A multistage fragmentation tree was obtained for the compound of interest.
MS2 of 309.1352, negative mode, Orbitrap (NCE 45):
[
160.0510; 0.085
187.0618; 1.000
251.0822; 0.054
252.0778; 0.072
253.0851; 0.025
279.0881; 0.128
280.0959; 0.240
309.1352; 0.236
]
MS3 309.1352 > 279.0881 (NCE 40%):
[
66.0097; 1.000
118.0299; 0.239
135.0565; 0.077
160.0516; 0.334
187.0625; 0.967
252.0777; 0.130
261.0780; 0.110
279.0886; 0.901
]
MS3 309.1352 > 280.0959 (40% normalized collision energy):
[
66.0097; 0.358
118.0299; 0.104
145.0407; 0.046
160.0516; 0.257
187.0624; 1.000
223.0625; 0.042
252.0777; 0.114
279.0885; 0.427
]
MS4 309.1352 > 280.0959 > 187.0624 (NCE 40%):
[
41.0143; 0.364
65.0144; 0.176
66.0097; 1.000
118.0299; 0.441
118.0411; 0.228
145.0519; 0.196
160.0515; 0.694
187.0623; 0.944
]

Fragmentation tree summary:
C17H17N4O2- -(C2H6)-> C15H11N4O2-
C17H17N4O2- -(C2H5)-> C15H12N4O2- -(C6H5O)-> C9H7N4O-
So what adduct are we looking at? [M-H]-. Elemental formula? C17H18N4O2. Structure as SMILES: C12=C(C(=O)CCC1)C(c1ccc(OCC)cc1)n1ncnc1N2.
